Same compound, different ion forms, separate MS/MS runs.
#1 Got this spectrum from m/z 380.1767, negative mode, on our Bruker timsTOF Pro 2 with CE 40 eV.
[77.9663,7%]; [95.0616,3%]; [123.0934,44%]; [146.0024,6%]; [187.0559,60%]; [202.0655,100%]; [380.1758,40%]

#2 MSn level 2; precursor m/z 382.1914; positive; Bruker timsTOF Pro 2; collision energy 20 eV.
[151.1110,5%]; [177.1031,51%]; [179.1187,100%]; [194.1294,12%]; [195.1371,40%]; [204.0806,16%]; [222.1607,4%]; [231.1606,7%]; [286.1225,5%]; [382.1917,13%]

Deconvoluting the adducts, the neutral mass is 381.1840 from 380.1767 as [M-H]-; 381.1841 from 382.1914 as [M+H]+.
Which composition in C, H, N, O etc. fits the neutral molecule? C17H27N5O3S
Annotate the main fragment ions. from the [M+H]+ precursor, 286.1225 C12H20N3O3S+, 194.1294 C10H16N3O+, 179.1187 C10H15N2O+, 177.1031 C10H13N2O+
2D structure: CCn1cc(C2OCCCC2NS(=O)(=O)c2cn(CC(C)C)cn2)cn1
